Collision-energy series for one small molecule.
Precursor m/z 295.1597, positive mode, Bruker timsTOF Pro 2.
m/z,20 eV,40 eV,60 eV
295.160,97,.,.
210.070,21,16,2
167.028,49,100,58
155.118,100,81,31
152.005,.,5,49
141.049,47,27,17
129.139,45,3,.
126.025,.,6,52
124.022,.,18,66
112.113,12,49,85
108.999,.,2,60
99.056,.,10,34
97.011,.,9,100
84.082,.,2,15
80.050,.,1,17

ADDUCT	[M+H]+
FRAGMENTS	210.070 C9H12N3OS+; 167.028 C7H7N2OS+; 155.118 C8H15N2O+; 152.005 C6H4N2OS+; 141.049 C6H9N2S+; 129.139 C7H17N2+; 126.025 C5H6N2S+; 124.022 C6H6NS+
FORMULA	C14H22N4OS
SMILES	CSc1ccc(NC(=O)NCCN2CCCCC2)nc1
